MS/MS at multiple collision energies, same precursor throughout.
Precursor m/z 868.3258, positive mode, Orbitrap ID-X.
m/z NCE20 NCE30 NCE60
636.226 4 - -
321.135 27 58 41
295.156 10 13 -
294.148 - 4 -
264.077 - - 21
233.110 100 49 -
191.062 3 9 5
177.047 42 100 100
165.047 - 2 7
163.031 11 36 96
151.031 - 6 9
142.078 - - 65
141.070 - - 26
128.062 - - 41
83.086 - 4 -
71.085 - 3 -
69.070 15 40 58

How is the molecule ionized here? [M+H]+. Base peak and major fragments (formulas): 233.110 C15H18Cl+; 69.070 C5H9+. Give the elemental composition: C45H50ClN7O7S. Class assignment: Organoheterocyclic compounds > Diazinanes > Piperazines. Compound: Venetoclax. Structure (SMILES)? [O-][N+](=O)c1cc(S(=O)(=O)NC(=O)c2ccc(N3CCN(CC4=C(c5ccc(Cl)cc5)CC(C)(C)CC4)CC3)cc2Oc2cnc3[nH]ccc3c2)ccc1NCC1CCOCC1.
